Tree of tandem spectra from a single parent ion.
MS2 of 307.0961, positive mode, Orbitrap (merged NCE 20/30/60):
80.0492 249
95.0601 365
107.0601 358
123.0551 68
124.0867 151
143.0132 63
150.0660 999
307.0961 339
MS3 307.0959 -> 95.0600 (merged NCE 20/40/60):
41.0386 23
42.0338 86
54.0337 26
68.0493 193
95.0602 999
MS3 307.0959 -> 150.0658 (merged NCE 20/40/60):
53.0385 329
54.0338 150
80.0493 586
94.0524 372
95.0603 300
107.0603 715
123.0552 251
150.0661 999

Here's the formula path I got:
C14H16ClN4O2+ -(C9H9ClN2O2)-> C5H7N2+
C14H16ClN4O2+ -(C7H8ClNO)-> C7H8N3O+
1. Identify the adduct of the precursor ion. [M+H]+
2. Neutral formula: C14H15ClN4O2
3. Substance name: N-(5-CHLORO-2-METHOXYPHENYL)-1H,4H,5H,6H,7H-IMIDAZO[4,5-C]PYRIDINE-5-CARBOXAMIDE
4. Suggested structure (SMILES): COc1ccc(Cl)cc1NC(=O)N1CCc2nc[nH]c2C1
